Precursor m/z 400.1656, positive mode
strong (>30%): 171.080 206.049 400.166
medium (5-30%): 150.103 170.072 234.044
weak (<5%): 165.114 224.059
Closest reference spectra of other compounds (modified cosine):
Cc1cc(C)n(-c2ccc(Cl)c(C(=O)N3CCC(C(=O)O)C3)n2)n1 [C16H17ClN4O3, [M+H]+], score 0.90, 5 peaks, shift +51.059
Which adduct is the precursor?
[M+H]+
Possible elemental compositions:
C24H21N3O3 (+0.1 ppm), C19H22ClN7O (+2.2 ppm), C18H22N7O2P (+2.7 ppm), C15H28Cl2FN5O2 (-5.2 ppm), C16H26ClN7OS (-6.2 ppm); 112 CHNOPSFCl formulas within 10 ppm
Which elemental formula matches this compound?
C19H22ClN7O
Q: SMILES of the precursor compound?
Cc1cc(C)n(-c2ccc(Cl)c(C(=O)N3CCCC(c4n[nH]c(C)n4)C3)n2)n1
Which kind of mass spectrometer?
Bruker timsTOF Pro 2
CE:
stepped 20/40/60 eV
Collision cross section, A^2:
189.7
